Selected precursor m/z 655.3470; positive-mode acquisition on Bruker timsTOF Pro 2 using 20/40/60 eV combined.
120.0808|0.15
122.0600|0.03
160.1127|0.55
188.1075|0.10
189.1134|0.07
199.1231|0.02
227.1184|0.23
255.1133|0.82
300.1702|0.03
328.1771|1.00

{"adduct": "[2M+H]+", "formula": "C17H21N5O2", "smiles": "Cc1ccc(N2CCCC(n3cc(C(=O)N(C)C)nn3)C2=O)cc1", "name": "N,N-dimethyl-1-[1-(4-methylphenyl)-2-oxopiperidin-3-yl]-1H-1,2,3-triazole-4-carboxamide"}
